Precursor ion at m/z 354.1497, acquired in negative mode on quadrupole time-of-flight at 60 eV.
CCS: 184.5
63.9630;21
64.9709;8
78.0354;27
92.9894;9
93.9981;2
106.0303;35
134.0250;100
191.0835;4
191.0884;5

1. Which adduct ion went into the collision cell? [M-H]-
2. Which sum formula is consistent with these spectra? C16H25N3O4S
3. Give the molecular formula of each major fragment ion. 134.0250 C7H4NO2-, 106.0303 C6H4NO-, 78.0354 C5H4N-
4. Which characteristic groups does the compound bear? amide; methoxy; sulfonamide; benzene ring
5. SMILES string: COc1ccc(NC(=O)CN(C)S(=O)(=O)N2CCCCCC2)cc1
